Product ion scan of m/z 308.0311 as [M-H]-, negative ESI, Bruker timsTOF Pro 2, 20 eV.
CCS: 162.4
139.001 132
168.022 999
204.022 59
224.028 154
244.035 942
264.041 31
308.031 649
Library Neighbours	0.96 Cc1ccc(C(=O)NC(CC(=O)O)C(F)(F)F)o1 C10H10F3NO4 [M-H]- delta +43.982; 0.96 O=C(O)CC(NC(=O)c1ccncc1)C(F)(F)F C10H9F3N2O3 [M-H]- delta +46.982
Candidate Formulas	C12H11ClF3NO3 (+1.4 ppm), C8H12FN5O3S2 (+5.9 ppm), C9H15ClF3NO3S (-9.5 ppm); 69 CHNOPSFCl formulas within 10 ppm
Formula	C12H11ClF3NO3
Fragments	264.041 C11H10ClF3NO-, 244.035 C11H9ClF2NO-, 224.028 C11H8ClFNO-, 204.022 C11H7ClNO-, 168.022 C8H7ClNO-, 139.001 C4H2F3O2-
Groups	carboxylic acid, amide, benzene ring, trifluoromethyl, aryl chloride
Smiles	Cc1cc(Cl)ccc1C(=O)NC(CC(=O)O)C(F)(F)F
